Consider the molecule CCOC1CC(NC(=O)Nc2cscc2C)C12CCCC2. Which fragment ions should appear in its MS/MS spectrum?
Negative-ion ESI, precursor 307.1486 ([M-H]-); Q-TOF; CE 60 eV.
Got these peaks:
Mass,int
112.023,100
111.015,63
110.007,7
Ion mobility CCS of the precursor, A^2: 180.9
